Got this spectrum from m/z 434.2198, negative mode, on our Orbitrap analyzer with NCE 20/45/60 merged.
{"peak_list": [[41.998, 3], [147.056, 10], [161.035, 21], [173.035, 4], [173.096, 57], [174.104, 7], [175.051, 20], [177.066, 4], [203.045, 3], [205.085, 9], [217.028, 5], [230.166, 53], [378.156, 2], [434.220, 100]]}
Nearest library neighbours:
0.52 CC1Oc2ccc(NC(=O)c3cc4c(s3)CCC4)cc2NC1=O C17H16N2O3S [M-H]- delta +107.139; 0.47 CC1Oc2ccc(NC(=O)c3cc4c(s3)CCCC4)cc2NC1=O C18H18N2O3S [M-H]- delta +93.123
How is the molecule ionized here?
[M-H]-
What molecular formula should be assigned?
C24H29N5O3
Main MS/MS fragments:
230.166 C14H20N3-; 173.096 C10H11N3-; 161.035 C8H5N2O2-
Rings/DBs:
13
Candidate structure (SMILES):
Cc1nn(C(C)(C)C)c2nc(C(C)C)cc(C(=O)Nc3ccc4c(c3)OCC(=O)N4C)c12
